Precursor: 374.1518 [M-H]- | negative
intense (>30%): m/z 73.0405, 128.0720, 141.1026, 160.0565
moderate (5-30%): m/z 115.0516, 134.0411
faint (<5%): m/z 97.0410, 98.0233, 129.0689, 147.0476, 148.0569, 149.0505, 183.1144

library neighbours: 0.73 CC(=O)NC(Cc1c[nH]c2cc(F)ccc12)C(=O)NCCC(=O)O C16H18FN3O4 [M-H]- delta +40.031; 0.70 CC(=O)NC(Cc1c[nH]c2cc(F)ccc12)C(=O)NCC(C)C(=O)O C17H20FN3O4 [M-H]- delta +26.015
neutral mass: 375.1594
candidate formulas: C19H22FN3O4 (-1.0 ppm), C22H24ClF2N (+6.8 ppm), C12H25N9OS2 (-8.7 ppm), C18H17N9O (+9.3 ppm); 86 CHNOPSFCl formulas within 10 ppm
formula: C19H22FN3O4
smiles: CC(=O)NC(Cc1c[nH]c2cc(F)ccc12)C(=O)N1CCCC(C(=O)O)C1
instrument: Bruker timsTOF Pro 2
collision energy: 60 eV
ccs: 192.4
